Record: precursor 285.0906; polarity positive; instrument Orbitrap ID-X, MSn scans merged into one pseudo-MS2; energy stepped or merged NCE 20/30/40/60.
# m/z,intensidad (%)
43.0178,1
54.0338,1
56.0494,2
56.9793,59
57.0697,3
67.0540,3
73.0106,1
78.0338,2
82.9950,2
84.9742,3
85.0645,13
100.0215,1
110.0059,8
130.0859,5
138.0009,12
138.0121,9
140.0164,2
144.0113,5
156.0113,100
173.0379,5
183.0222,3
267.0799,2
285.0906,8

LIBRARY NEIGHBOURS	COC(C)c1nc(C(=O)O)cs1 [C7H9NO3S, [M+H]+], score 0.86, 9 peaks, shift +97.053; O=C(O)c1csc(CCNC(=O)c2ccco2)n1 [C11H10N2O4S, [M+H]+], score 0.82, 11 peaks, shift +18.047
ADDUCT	[M+H]+
CANDIDATE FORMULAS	C10H10F2N6O2 (0.0 ppm), C12H16N2O4S (+0.9 ppm), C7H17ClN6O2S (+3.9 ppm); 22 CHNOPSFCl formulas within 5 ppm
FORMULA	C12H16N2O4S
RDBE	6
GROUPS	carboxylic acid, amide, thiazole
SMILES	C1CCC(C(=O)NCCc2nc(C(=O)O)cs2)OC1
